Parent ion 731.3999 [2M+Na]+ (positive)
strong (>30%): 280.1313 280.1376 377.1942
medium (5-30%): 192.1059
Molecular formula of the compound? C20H26N4O2. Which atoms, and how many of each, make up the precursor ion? C40H52N8NaO4+. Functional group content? amide, alcohol, benzene ring, piperidine. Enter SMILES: Cn1cnnc1CC1(O)CCCN(C(=O)Cc2cccc(C3CC3)c2)C1. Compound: 2-(3-cyclopropylphenyl)-1-{3-hydroxy-3-[(4-methyl-4H-1,2,4-triazol-3-yl)methyl]piperidin-1-yl}ethan-1-one. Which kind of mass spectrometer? Bruker timsTOF Pro 2. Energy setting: 60 eV. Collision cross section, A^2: 259.5.
